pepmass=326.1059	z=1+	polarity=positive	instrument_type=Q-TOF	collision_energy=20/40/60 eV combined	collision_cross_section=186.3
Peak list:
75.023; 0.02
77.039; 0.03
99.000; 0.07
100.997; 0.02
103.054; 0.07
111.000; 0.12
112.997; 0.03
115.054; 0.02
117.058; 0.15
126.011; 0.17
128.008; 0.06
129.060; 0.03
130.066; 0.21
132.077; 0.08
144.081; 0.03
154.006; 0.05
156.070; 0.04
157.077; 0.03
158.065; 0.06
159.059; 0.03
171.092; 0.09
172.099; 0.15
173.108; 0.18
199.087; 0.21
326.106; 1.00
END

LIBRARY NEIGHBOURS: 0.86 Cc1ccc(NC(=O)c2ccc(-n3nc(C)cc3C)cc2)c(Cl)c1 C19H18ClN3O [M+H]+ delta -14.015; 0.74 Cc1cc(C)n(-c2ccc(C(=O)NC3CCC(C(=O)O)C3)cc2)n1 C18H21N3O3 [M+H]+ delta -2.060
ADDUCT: [M+H]+
CANDIDATE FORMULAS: C11H15F4N5S (+0.6 ppm), C18H16ClN3O (+1.3 ppm), C16H21ClNO2P (-3.8 ppm), C17H21Cl2NO (-4.3 ppm), C13H22ClFNO3P (-7.3 ppm); 58 CHNOPSFCl formulas within 10 ppm
FORMULA: C18H16ClN3O
SMILES: Cc1cc(C)n(-c2ccc(C(=O)Nc3cccc(Cl)c3)cc2)n1
